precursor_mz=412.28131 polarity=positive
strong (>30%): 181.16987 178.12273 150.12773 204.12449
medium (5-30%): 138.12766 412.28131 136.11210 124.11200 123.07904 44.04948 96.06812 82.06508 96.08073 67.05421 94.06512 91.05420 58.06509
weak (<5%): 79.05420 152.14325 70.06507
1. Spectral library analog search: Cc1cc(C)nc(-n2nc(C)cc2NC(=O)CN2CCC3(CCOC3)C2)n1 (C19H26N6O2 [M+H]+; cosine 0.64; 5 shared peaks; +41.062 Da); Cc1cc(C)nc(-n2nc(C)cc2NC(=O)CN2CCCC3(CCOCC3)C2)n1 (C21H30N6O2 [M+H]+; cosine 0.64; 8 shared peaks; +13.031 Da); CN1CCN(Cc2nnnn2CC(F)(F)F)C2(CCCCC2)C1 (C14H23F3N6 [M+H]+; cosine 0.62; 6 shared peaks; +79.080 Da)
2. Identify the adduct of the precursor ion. [M+H]+
3. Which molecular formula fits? C22H33N7O
4. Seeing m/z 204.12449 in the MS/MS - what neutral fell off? C12H20N2O
5. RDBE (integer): 10
6. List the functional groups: amide; tertiary amine; piperidine; pyrazole; pyrimidine
7. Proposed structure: Cc1cc(C)nc(-n2nc(C)cc2NC(=O)CN2CCCC3(CCN(C)CC3)C2)n1
8. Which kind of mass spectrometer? Orbitrap ID-X, MSn scans merged into one pseudo-MS2
9. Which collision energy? stepped or merged NCE 20/40/45/60
